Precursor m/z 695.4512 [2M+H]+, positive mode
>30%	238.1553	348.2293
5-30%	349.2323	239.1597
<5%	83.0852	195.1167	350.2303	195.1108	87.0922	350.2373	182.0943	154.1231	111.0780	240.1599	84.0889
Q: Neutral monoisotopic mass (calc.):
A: 347.2209
Q: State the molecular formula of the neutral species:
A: C19H29N3O3
Q: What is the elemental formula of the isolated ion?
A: C38H59N6O6+
Q: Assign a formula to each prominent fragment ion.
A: 348.2293 C19H30N3O3+, 238.1553 C12H20N3O2+, 83.0852 C6H11+
Q: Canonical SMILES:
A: CCC(C)c1cc(C(=O)N2CCN(C(=O)CC3CCCC3)CC2)on1
Q: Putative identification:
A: 1-{4-[3-(butan-2-yl)-1,2-oxazole-5-carbonyl]piperazin-1-yl}-2-cyclopentylethan-1-one
Q: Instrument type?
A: Bruker timsTOF Pro 2
Q: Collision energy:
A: stepped 20/40/60 eV
Q: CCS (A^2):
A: 282.3
